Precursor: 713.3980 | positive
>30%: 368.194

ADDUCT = [2M+Na]+
FORMULA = C19H27N3O3
FRAGMENTS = 368.194 C19H27N3NaO3+
INSTRUMENT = Bruker timsTOF Pro 2
COLLISION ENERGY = 40 eV
CCS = 260.8
